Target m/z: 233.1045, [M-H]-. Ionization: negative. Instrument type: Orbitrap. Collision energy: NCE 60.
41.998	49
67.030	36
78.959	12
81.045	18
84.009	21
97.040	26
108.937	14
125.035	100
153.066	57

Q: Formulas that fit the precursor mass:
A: C11H14N4O2 (+0.4 ppm), C11H22OS2 (+2.4 ppm), C6H15ClN8 (+4.1 ppm), C8H15FN4O3 (-4.5 ppm)
Q: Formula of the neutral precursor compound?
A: C11H14N4O2
Q: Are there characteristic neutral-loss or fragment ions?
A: 41.998 = cyanate
Q: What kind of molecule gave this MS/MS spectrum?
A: Organic acids and derivatives > Carboxylic acids and derivatives > Amino acids, peptides, and analogues
Q: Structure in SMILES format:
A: C1CC2C(=O)NC(Cc3cnc[nH]3)C(=O)N2C1
Q: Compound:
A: Cyclo(his-pro)
